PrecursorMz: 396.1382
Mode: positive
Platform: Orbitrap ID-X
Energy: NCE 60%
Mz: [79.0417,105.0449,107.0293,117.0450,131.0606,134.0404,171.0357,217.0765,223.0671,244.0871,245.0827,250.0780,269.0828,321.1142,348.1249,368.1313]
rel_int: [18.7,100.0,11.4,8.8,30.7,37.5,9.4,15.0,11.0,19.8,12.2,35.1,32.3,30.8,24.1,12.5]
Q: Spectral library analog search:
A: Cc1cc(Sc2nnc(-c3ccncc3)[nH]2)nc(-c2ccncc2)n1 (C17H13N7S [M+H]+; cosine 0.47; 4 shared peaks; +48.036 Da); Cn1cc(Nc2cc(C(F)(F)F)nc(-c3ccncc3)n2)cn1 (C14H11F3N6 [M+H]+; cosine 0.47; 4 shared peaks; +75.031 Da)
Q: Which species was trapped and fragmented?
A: [M+H]+
Q: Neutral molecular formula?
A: C22H14FN7
Q: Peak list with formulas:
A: 250.0780 C15H9FN3+, 217.0765 C15H9N2+, 171.0357 C10H4FN2+
Q: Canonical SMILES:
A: Fc1ccccc1-c1nc(-c2cccnc2)ncc1-c1nnnn1-c1ccccc1
